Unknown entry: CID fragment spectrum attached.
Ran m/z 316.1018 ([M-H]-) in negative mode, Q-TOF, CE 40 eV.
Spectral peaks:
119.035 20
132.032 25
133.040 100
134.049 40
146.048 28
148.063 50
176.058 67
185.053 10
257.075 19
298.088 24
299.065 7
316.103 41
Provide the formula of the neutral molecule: C15H13F2N5O
Inferred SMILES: OC1CC(c2ccc(F)c(F)c2)N(c2ncnc3nc[nH]c23)C1
